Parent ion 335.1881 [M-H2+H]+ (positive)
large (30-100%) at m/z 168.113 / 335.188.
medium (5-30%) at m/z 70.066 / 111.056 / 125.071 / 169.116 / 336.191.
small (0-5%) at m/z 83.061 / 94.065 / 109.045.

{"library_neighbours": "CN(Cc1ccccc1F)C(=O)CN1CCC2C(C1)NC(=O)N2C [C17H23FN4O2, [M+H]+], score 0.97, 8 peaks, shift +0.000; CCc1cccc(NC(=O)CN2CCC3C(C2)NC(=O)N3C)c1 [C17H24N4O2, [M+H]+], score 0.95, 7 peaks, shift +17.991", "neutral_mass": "336.1950", "candidate_formulas": "C14H26F2N4O3 (-2.4 ppm), C15H30FN2O3P (-4.0 ppm), C20H24N4O (+4.3 ppm), C16H30ClFN2O2 (-4.5 ppm), C17H34ClO2P (-6.0 ppm); 25 CHNOPSFCl formulas within 10 ppm", "formula": "C20H24N4O", "fragments": "168.113 C8H14N3O+; 83.061 C4H7N2+; 70.066 C4H8N+", "rdbe": "11", "smiles": "Cc1ccc2nc(C)c(C(=O)NCC(C)Cn3ccnc3C)cc2c1", "name": "2,6-dimethyl-N-[2-methyl-3-(2-methyl-1H-imidazol-1-yl)propyl]quinoline-3-carboxamide", "instrument": "Bruker timsTOF Pro 2", "collision_energy": "stepped 20/40/60 eV", "ccs": "181.2"}
